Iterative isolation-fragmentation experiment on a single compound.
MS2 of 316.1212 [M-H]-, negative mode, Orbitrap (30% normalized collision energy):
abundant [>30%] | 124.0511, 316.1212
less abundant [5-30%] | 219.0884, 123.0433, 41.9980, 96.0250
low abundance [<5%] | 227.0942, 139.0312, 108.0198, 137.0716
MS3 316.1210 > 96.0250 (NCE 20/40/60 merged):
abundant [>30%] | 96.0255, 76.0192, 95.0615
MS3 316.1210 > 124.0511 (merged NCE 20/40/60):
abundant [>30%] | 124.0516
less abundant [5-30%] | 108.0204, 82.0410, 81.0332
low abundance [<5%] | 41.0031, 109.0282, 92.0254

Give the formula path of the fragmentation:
C15H15FN5O2- -(C10H12N4O2)-> C5H3FN-
C15H15FN5O2- -(C10H9FN2O)-> C5H6N3O-
Formula: C15H16FN5O2
Smiles: CC(=O)Nc1cnn(C2CCN(C(=O)c3ccncc3F)C2)c1
Name: N-{1-[1-(3-fluoropyridine-4-carbonyl)pyrrolidin-3-yl]-1H-pyrazol-4-yl}acetamide
